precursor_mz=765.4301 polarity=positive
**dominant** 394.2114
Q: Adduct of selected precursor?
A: [2M+Na]+
Q: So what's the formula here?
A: C21H29N3O3
Q: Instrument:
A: Bruker timsTOF Pro 2
Q: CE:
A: 40 eV
Q: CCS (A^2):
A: 267.9
